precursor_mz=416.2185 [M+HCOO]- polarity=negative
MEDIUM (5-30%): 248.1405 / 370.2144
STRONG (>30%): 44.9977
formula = C21H29N3O3
smiles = CC(=O)NCC12CC(C(=O)NCCc3ccccc3)(C1)C1(CCNCC1)O2
instrument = Orbitrap ID-X
collision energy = NCE 20%
